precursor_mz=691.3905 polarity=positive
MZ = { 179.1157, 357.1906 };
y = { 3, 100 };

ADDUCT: [2M+Na]+
FORMULA: C17H26N4O3
GROUPS: amide, lactam, pyrimidine
SMILES: Cc1nc(C)c(CCC(=O)NCC(C)N2CCCCC2=O)c(=O)[nH]1
INSTRUMENT: Bruker timsTOF Pro 2
COLLISION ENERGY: 20/40/60 eV combined
CCS: 244.0
